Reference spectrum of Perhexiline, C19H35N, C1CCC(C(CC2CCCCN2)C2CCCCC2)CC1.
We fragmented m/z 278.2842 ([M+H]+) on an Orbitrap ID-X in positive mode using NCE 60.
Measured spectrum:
tall, 30-100%: [55.054 [C4H7+] 67.054 [C5H7+] 81.070 [C6H9+] 83.086 [C6H11+] 95.086 [C7H11+]]
medium, 5-30%: [69.070 [C5H9+] 97.102 [C7H13+] 109.102 [C8H13+]]
short, 0-5%: [41.039 [C3H5+] 79.054 [C6H7+] 93.070 [C7H9+] 123.117 [C9H15+] 196.207 [C13H26N+]]
